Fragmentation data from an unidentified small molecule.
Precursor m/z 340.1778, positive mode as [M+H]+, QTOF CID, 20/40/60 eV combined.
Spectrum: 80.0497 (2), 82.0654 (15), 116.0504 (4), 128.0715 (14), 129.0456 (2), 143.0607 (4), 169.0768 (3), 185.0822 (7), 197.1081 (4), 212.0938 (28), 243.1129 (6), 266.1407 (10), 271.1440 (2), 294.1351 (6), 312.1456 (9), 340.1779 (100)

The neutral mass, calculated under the [M+H]+ assumption, is 340.1778 - 1.0073 = 339.1705 Da.
Searched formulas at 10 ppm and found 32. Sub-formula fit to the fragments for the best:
C18H21N5O2 +2.9 ppm, 100%
C10H25N7O4S +4.9 ppm, 91%
C17H25NO6 +6.9 ppm, 89%
We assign C18H21N5O2, which fits the MS/MS peaks best (+2.9 ppm; RDBE = 11).
Fragment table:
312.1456 C16H18N5O2+, loss of ethylene (C2H4)
266.1407 C15H16N5+, loss of C3H6O2
212.0938 C11H10N5+, loss of C7H12O2
128.0715 C6H10NO2+, loss of C12H12N4
82.0654 C5H8N+, loss of C13H14N4O2
Substructure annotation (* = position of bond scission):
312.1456 *OC(=O)C1CCN(c2nn3c(C)nnc3c3ccccc23)CC1
266.1407 *C1CCN(c2nn3c(C)nnc3c3ccccc23)CC1
128.0715 *OC(=O)C1CCN(*)CC1
82.0654 *C1CCN(*)CC1
Spectrum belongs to ethyl 1-{3-methyl-[1,2,4]triazolo[3,4-a]phthalazin-6-yl}piperidine-4-carboxylate (C18H21N5O2); structure given as CCOC(=O)C1CCN(c2nn3c(C)nnc3c3ccccc23)CC1.
